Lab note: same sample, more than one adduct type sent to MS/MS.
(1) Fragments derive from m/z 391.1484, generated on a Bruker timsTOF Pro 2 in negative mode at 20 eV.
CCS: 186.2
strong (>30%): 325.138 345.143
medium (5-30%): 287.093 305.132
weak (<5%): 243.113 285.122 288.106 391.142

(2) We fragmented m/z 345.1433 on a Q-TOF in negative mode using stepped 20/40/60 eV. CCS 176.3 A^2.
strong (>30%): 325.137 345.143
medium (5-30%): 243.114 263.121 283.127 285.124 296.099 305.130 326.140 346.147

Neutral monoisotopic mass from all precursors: 346.1502 from 391.1484 as [M+HCOO]-, 346.1506 from 345.1433 as [M-H]-.
Q: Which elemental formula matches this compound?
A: C16H21F3N2O3
Q: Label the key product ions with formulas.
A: from the [M+HCOO]- precursor, 345.143 C16H20F3N2O3-
Q: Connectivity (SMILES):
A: CCCc1occc1C(=O)N1CC(NC(C)=O)CCC1C(F)(F)F
